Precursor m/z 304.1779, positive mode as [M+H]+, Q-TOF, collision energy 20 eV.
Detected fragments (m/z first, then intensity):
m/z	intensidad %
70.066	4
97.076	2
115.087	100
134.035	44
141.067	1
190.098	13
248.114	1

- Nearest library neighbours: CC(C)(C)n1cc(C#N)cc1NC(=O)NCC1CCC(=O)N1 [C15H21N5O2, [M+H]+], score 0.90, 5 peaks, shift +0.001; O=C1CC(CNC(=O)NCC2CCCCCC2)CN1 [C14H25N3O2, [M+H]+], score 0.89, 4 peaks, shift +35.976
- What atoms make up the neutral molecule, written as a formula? C15H21N5O2
- What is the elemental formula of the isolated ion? C15H22N5O2+
- Annotation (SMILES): CC(C)(C)n1cc(C#N)cc1NC(=O)NC1CCCNC1=O
